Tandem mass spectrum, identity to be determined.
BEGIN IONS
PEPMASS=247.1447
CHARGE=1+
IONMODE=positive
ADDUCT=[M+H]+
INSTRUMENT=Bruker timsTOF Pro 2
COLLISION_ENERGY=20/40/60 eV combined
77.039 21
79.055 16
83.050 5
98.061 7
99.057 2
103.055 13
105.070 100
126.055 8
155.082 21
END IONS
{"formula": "C14H18N2O2", "smiles": "Cc1cccc(CN2C(=O)NC(C)C(C)C2=O)c1", "name": "5,6-dimethyl-3-[(3-methylphenyl)methyl]-1,3-diazinane-2,4-dione"}
